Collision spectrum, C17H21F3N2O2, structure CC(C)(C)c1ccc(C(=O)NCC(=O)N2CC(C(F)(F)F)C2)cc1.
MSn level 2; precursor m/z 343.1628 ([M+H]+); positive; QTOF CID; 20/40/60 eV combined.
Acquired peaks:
# s (> 30 %)
161.0968 218.1185 [C13H16NO2+]
# m (5–30 %)
91.0546 105.0703 118.0781 [C9H10+] 126.0531 [C4H7F3N+] 146.0731 [C10H10O+]
# w (≤ 5 %)
133.1018
